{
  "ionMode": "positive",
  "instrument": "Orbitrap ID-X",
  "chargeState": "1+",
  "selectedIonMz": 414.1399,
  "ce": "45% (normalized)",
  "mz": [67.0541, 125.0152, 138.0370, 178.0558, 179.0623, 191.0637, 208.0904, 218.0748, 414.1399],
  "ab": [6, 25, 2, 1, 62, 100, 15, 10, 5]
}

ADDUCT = [M+H]+
NEUTRAL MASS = 413.1329
CANDIDATE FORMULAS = C22H24ClN3OS (-0.6 ppm), C17H24ClF4N3S (+2.6 ppm), C12H24F5N5OS2 (-3.9 ppm), C22H21ClFN3O2 (+4.8 ppm); 85 CHNOPSFCl formulas within 5 ppm
FORMULA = C22H24ClN3OS
FRAGMENTS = 218.0748 C11H12N3S+; 208.0904 C10H14N3S+; 191.0637 C10H11N2S+; 179.0623 C11H12Cl+; 125.0152 C7H6Cl+; 67.0541 C5H7+
SMILES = Cn1cc(-c2cccs2)nc1CCNC(=O)C1(c2ccc(Cl)cc2)CCCC1
